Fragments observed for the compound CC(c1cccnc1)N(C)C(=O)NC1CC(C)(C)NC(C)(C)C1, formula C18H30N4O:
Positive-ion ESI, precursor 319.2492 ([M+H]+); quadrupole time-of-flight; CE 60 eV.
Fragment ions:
strong (>30%): 106.0659 [C7H8N+]
medium (5-30%): 77.0395 [C6H5+] 78.0350 [C5H4N+] 79.0546 [C6H7+] 80.0503 [C5H6N+] 81.0708 [C6H9+] 108.0814 [C7H10N+]
weak (<5%): 84.0814 [C5H10N+]
CCS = 178.0
